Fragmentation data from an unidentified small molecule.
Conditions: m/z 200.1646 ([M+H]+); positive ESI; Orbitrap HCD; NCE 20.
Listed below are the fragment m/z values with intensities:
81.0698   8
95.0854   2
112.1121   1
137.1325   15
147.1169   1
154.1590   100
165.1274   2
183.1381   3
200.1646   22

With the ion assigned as [M+H]+, the free molecule has mass 200.1646 - 1.0073 = 199.1573.
If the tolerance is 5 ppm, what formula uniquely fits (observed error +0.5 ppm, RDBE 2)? C11H21NO2
Major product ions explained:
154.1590 C10H20N+, loss of formic acid (or H2O + CO) (CH2O2)
137.1325 C10H17+, loss of CH5NO2
81.0698 C6H9+, loss of C5H13NO2
Portions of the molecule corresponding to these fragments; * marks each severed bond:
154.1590 *C1(N)CC(C)CCC1C(C)C
137.1325 *C1(*)CC(C)CCC1C(C)C
81.0698 *CCC(*)C(C)C
Output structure CC1CCC(C(C)C)C(N)(C(=O)O)C1, formula C11H21NO2.
